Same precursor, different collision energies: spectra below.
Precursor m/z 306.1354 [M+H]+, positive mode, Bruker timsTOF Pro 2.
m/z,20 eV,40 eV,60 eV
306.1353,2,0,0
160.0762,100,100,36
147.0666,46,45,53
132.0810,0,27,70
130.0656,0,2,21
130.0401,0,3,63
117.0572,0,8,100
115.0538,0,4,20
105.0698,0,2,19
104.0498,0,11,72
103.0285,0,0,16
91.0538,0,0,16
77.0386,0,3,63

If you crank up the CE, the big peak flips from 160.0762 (C10H10NO+) to 117.0572 (C8H7N+).
Q: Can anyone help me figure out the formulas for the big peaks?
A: 160.0762 C10H10NO+, 147.0666 C7H7N4+, 132.0810 C9H10N+, 130.0656 C9H8N+, 130.0401 C7H4N3+, 117.0572 C8H7N+, 115.0538 C9H7+, 104.0498 C7H6N+
Q: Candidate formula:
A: C17H15N5O
Q: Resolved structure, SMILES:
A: O=C1CC(Nc2ccc3nccnc3n2)CN1c1ccccc1
